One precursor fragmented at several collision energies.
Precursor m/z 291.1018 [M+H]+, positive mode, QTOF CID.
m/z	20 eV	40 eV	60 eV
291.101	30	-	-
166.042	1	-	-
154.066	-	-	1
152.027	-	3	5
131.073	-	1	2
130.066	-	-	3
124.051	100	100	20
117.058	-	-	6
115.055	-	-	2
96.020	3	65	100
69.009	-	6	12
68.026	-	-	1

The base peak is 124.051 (C5H6N3O+) when the collision energy is low and 96.020 (C3H2N3O+) when it is high.
1. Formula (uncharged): C14H15ClN4O
2. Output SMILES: CCn1ncc(C(=O)N2c3ccc(Cl)cc3CC2C)n1
